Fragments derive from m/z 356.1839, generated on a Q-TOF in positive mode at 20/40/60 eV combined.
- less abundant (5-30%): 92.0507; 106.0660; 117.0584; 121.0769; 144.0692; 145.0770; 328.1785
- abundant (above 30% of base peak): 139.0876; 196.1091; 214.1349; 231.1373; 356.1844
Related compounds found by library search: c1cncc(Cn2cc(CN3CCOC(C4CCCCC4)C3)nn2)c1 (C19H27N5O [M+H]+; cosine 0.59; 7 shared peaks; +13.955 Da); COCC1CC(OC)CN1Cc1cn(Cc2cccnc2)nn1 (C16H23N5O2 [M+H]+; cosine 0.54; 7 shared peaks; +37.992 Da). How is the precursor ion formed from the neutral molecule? [M+H]+. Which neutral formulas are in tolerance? C17H21N7O2 (+2.7 ppm), C19H27F2NOS (-4.3 ppm), C10H26FN9S2 (+8.3 ppm); 45 CHNOPSFCl formulas within 10 ppm. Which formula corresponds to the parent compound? C17H21N7O2. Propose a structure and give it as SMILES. C1C(Oc2cnn(C)c2)C(O)CN1Cc1cn(Cc2cccnc2)nn1.
